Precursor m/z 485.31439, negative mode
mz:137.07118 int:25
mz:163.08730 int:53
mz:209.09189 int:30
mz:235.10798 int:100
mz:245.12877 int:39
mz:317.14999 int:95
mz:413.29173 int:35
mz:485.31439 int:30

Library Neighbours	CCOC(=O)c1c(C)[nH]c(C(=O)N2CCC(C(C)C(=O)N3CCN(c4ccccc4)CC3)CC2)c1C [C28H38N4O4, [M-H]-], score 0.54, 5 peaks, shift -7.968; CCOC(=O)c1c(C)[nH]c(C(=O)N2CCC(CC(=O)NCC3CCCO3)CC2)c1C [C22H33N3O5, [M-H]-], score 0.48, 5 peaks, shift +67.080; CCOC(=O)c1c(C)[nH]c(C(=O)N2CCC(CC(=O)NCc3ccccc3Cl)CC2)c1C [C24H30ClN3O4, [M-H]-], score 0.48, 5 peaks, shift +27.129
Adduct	[M-H]-
Candidate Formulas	C24H43FN4O5 (-0.2 ppm), C27H42N4O4 (+2.2 ppm), C22H43ClN8O2 (+3.9 ppm), C16H42N10O7 (-4.4 ppm); 45 CHNOPSFCl formulas within 5 ppm
Formula	C27H42N4O4
Fragments	317.14999 C17H21N2O4-, 235.10798 C12H15N2O3-, 163.08730 C9H11N2O-
Smiles	CCOC(=O)c1c(C)[nH]c(C(=O)N2CCC(CC(=O)N3CCN(C4CCCCC4)CC3)CC2)c1C
Instrument	Orbitrap ID-X
Collision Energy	NCE 60
